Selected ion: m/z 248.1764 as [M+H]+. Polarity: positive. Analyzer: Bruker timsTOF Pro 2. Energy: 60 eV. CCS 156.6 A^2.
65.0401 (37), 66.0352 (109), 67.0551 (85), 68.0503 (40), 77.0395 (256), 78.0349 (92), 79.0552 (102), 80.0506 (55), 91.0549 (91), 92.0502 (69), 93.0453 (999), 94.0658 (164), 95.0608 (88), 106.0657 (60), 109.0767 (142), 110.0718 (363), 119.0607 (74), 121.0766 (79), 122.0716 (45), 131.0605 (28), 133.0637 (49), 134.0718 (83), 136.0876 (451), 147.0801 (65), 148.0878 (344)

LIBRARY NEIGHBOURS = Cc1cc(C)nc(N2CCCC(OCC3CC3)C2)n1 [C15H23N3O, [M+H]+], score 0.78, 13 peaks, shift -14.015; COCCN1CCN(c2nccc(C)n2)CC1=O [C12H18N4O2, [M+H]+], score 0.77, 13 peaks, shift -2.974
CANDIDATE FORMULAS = C11H22FN3O2 (-1.9 ppm), C14H21N3O (+2.7 ppm), C12H26NO2P (-4.0 ppm), C13H26ClNO (-4.7 ppm), C7H18FN9 (+8.9 ppm)
FORMULA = C14H21N3O
SMILES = Cc1ccnc(NC2CCOC3(CCCC3)C2)n1
